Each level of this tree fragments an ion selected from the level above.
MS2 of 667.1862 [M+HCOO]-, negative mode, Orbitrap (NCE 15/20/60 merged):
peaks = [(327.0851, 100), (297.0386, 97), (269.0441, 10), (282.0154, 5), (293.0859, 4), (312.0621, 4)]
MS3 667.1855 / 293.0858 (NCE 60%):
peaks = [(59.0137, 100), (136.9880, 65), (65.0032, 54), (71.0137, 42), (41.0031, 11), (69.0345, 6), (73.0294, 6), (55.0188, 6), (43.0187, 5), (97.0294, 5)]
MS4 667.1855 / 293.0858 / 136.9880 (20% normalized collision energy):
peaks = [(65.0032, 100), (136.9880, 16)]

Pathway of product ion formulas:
C30H35O17-, minus C19H18O8 gives C11H17O9-
{"formula": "C29H34O15", "smiles": "COc1ccc(-c2coc3c(OC)c(OC)cc(OC4OC(CO)C(O)C(O)C4OC4OCC(O)C(O)C4O)c3c2=O)cc1"}
